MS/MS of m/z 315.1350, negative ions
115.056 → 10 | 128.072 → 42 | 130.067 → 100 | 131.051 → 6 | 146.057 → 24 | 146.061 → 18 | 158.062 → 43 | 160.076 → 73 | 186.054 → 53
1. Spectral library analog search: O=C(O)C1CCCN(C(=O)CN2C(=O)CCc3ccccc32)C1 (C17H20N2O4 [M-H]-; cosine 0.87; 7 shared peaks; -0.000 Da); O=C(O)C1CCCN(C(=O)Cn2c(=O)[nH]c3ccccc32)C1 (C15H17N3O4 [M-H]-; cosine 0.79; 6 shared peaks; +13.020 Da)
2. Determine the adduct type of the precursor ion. [M-H]-
3. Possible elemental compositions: C17H20N2O4 (-0.1 ppm), C12H23F3N2O2S (-3.0 ppm), C12H20F4N2O3 (+4.0 ppm), C15H25O5P (-5.3 ppm), C20H22ClF (+9.1 ppm); 46 CHNOPSFCl formulas within 10 ppm
4. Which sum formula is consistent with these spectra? C17H20N2O4
5. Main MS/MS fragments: 160.076 C10H10NO-; 158.062 C10H8NO-; 146.061 C9H8NO-; 130.067 C9H8N-; 128.072 C6H10NO2-
6. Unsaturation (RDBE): 9
7. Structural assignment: O=C(O)CC1CCCN1C(=O)CN1C(=O)CCc2ccccc21
8. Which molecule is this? 2-{1-[2-(2-oxo-1,2,3,4-tetrahydroquinolin-1-yl)acetyl]pyrrolidin-2-yl}acetic acid
9. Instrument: Bruker timsTOF Pro 2
10. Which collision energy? 40 eV
11. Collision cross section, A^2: 178.2
